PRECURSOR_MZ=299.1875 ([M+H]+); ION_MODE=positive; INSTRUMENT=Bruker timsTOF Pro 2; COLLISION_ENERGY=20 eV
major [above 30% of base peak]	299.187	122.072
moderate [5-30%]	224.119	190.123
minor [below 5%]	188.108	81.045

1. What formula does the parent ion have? C17H23N4O+
2. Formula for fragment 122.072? C6H8N3+
3. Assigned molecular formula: C17H22N4O
4. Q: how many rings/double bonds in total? 9
5. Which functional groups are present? tertiary amine, aniline nitrogen, benzene ring, morpholine
6. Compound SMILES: CN(CC1OCCN(C)C1c1ccccc1)c1cnccn1
7. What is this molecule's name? N-methyl-N-{[(2S,3S)-4-methyl-3-phenylmorpholin-2-yl]methyl}pyrazin-2-amine
